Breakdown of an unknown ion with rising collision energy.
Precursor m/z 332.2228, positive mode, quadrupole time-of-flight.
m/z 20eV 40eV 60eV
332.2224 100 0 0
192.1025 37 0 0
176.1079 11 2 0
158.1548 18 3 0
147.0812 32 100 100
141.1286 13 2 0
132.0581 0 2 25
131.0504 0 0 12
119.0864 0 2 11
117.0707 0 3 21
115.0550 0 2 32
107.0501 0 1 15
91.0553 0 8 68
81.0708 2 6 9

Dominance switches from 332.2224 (C20H30NO3+) to 147.0812 (C10H11O+) across the collision energy range.
1. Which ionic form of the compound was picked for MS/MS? [M+H]+
2. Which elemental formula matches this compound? C20H29NO3
3. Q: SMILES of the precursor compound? COc1ccc2c(c1)C(C(=O)NCC1CCCOC1C(C)C)CC2
